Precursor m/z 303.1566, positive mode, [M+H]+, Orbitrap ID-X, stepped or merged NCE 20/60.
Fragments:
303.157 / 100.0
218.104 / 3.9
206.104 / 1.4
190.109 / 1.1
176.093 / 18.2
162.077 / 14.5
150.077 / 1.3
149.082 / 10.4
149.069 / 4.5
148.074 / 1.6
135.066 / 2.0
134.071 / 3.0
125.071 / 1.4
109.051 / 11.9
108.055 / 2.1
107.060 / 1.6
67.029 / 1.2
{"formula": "C14H18N6O2", "smiles": "Cc1cc(N2CCOC(C(=O)NC3CC3)C2)n2ncnc2n1"}
